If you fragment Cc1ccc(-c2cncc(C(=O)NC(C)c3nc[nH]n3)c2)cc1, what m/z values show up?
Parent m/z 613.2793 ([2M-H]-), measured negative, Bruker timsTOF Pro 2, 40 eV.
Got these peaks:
high (over 30%): m/z 306.136 [C17H16N5O-]
mid (5 to 30%): m/z 94.041 [C4H4N3-], 211.088 [C13H11N2O-]
